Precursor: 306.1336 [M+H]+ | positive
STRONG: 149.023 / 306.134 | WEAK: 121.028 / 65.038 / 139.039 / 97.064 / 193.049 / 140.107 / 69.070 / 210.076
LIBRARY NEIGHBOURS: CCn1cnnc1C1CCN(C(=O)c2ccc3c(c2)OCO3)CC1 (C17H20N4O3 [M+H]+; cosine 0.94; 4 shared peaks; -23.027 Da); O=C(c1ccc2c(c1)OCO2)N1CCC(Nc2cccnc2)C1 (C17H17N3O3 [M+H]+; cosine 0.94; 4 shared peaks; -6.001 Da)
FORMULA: C16H19NO5
FRAGMENTS: 149.023 C8H5O3+; 121.028 C7H5O2+; 65.038 C5H5+
SMILES: O=C(c1ccc2c(c1)OCO2)N1CCOC2(CCOCC2)C1
INSTRUMENT: Orbitrap ID-X
COLLISION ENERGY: stepped or merged NCE 20/45/60
